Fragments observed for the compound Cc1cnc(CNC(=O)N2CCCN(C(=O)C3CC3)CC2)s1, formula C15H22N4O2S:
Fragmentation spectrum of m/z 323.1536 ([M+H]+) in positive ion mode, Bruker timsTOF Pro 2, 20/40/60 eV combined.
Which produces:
high:
112.022,155.028,169.134
mid:
85.011,101.108,126.092,127.088,323.154
low:
69.034,72.003,114.018
Ion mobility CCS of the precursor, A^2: 168.3
